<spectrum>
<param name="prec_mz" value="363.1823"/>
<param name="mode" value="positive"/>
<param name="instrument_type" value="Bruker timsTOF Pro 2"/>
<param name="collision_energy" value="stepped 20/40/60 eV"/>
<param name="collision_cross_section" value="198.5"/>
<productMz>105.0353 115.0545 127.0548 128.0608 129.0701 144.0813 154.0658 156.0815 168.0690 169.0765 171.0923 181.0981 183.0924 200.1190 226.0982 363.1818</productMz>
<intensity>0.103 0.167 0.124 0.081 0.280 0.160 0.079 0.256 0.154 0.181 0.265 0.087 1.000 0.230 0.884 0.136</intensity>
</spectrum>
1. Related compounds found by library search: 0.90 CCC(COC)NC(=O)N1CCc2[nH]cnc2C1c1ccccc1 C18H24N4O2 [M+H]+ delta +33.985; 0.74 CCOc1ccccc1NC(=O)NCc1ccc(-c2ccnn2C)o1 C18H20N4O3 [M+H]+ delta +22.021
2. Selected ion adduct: [M+H]+
3. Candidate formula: C21H22N4O2
4. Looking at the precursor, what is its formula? C21H23N4O2+
5. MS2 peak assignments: 226.0982 C13H12N3O+; 200.1190 C12H14N3+; 183.0924 C12H11N2+; 171.0923 C11H11N2+; 169.0765 C11H9N2+; 156.0815 C11H10N+; 144.0813 C10H10N+; 115.0545 C9H7+
6. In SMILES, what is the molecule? CCOc1ccc(NC(=O)N2CCc3[nH]cnc3C2c2ccccc2)cc1
